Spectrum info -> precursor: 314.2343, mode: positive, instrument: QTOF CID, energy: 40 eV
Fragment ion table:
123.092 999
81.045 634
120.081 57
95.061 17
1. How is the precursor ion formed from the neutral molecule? [M+H]+
2. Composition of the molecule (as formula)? C18H27N5
3. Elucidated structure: CCCn1cc(CNCC2CCN(C)C2c2cccnc2)cn1
